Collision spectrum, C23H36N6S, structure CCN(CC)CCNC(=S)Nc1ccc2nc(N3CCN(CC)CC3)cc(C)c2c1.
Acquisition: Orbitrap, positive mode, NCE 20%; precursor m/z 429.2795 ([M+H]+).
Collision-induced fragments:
ions = [(117.138, 0.07, "C6H17N2+"), (313.148, 0.11, "C17H21N4S+"), (356.190, 1.00, "C19H26N5S+"), (429.279, 0.23, "C23H37N6S+")]
